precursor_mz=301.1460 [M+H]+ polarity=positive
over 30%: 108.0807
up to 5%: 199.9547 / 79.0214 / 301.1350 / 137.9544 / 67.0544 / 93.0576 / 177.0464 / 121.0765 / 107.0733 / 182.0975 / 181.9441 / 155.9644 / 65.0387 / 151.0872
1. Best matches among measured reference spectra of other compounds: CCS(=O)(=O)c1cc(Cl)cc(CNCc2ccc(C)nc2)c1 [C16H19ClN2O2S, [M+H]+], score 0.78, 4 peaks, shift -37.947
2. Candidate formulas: C16H17FN4O (+0.3 ppm), C13H18F2N4O2 (-3.5 ppm), C8H24N6O2S2 (-5.0 ppm); 15 CHNOPSFCl formulas within 5 ppm
3. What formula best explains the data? C16H17FN4O
4. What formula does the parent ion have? C16H18FN4O+
5. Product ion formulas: 108.0807 C7H10N+
6. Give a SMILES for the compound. n1(C)nc(C(=O)NCc2ccc(C)n2C)c2cc(F)ccc21
7. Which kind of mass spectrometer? Orbitrap ID-X
8. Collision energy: NCE 20/30/60 merged
